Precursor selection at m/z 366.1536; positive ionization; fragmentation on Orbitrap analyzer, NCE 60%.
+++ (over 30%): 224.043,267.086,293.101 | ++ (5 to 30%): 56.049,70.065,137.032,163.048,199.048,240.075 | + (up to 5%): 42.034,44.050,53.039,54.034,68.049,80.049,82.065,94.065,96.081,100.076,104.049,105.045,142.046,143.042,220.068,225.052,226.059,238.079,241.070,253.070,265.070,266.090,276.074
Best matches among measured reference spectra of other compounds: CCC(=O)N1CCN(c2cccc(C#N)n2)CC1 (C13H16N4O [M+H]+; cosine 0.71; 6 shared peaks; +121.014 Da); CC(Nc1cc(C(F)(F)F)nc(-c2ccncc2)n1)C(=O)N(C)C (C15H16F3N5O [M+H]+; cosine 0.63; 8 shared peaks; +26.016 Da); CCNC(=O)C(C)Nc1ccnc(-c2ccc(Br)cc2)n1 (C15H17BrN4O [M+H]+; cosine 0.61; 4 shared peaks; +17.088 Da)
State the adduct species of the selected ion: [M+H]+
Formula: C17H18F3N5O
Fragment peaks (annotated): 293.101 C14H12F3N4+, 267.086 C12H10F3N4+, 224.043 C10H5F3N3+
Give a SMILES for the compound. C1(N2CCN(c3cc(C(F)(F)F)nc(-c4cccnc4)n3)CC2)COC1
